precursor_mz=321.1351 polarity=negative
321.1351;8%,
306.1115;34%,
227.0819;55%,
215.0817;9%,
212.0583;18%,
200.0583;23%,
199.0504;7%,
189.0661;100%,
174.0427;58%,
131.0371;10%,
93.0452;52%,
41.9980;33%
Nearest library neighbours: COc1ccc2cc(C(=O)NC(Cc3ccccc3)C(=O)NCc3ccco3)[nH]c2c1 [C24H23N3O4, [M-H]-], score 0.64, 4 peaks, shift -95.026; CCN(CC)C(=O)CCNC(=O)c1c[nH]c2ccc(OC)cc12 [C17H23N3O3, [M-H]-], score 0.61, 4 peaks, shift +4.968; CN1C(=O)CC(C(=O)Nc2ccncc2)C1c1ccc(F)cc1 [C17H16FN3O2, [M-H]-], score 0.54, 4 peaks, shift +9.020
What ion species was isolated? [M-H]-
Formula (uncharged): C18H18N4O2
Structural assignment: COc1ccc2cc(C(=O)NC3CN(c4ccccn4)C3)[nH]c2c1
Which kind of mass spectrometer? Orbitrap ID-X
Energy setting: NCE 30%
